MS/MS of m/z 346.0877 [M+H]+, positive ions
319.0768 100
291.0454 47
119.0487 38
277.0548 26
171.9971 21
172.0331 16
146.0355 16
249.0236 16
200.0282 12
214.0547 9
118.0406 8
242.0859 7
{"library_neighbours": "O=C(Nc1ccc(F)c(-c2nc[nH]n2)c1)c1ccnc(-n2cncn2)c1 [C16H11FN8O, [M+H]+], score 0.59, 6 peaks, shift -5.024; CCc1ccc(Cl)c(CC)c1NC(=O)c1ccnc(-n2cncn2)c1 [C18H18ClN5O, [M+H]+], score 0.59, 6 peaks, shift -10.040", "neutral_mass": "345.0793", "candidate_formulas": "C8H20ClN7O2S2 (-1.2 ppm), C18H17Cl2N3 (+1.4 ppm), C12H22F2NO2PS2 (+1.9 ppm), C16H13ClFN5O (+3.4 ppm), C11H18F3N3O2S2 (+3.4 ppm); 91 CHNOPSFCl formulas within 10 ppm", "formula": "C16H13ClFN5O", "fragments": "277.0548 C14H11ClFN2O+; 249.0236 C12H7ClFN2O+; 200.0282 C9H8ClFNO+; 172.0331 C8H8ClFN+; 171.9971 C7H4ClFNO+", "smiles": "CCN(C(=O)c1ccnc(-n2cncn2)c1)c1ccc(Cl)cc1F", "instrument": "Bruker timsTOF Pro 2", "collision_energy": "40 eV", "ccs": "183.4"}
